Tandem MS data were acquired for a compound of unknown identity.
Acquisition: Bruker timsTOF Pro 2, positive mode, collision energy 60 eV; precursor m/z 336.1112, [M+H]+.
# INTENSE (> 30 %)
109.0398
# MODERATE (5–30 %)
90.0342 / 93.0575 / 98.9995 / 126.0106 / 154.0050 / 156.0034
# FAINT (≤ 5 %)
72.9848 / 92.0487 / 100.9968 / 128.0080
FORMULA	C16H18ClN3O3
SMILES	Cc1cc(C(=O)Nc2ccc(C(=O)O)c(Cl)c2)nn1C(C)(C)C
